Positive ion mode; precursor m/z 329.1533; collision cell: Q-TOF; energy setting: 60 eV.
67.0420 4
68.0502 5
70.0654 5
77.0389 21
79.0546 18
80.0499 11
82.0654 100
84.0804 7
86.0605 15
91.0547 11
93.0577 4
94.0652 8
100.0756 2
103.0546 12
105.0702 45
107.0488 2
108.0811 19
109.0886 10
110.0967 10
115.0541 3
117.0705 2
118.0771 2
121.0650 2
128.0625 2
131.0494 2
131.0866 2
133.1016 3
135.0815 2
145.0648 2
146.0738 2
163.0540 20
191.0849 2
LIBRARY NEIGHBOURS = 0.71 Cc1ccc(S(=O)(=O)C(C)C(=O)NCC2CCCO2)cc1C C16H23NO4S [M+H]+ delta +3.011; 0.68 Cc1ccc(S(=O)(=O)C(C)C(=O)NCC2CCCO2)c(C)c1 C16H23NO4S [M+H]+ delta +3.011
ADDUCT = [M+H]+
NEUTRAL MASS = 328.1457
CANDIDATE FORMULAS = C15H24N2O4S (+1.1 ppm), C13H26F2N2OS2 (+1.7 ppm), C19H16N6 (+7.2 ppm); 50 CHNOPSFCl formulas within 10 ppm
FORMULA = C15H24N2O4S
PRECURSOR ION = C15H25N2O4S+
FRAGMENTS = 108.0811 C7H10N+; 105.0702 C8H9+; 82.0654 C5H8N+; 79.0546 C6H7+; 77.0389 C6H5+
SMILES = O=S(N)(=O)C1CCN(CC(O)COc2cc(C)ccc2C)C1
